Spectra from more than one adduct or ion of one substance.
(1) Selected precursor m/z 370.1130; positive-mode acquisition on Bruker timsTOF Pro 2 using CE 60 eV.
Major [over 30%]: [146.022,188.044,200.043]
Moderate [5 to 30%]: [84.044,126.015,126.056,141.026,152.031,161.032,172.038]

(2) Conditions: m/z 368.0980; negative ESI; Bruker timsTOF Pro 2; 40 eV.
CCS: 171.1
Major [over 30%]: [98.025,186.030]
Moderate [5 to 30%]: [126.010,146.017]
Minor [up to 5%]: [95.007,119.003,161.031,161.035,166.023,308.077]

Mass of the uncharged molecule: 369.1057 from 370.1130 as [M+H]+; 369.1053 from 368.0980 as [M-H]-.
Candidate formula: C15H14F3N5O3. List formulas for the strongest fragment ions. from the [M+H]+ precursor, 200.043 C8H5F3N3+, 188.044 C7H5F3N3+, 84.044 C4H6NO+. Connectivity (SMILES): c1cc2nnc(CNC(=O)CCN3C(=O)CCC3=O)n2cc1C(F)(F)F.
